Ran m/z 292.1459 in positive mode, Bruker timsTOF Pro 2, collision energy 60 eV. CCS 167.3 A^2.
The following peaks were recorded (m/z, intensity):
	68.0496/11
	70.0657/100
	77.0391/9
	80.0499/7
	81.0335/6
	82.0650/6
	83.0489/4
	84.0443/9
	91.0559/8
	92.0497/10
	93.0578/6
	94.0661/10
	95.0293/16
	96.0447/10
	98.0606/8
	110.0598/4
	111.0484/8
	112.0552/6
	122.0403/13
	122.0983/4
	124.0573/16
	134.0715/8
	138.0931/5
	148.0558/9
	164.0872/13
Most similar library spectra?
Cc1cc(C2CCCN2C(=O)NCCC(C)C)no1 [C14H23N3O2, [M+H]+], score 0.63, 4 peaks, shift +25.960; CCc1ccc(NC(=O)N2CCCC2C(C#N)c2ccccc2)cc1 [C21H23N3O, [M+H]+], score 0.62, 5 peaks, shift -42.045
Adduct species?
[M+H]+
Suggest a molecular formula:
C15H18FN3O2
Any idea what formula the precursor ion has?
C15H19FN3O2+
Main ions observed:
164.0872 C10H11FN+; 124.0573 C7H7FN+; 122.0403 C7H5FN+; 95.0293 C6H4F+; 70.0657 C4H8N+
Molecular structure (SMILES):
C=CCNC(=O)NC1CCCN(c2cccc(F)c2)C1=O
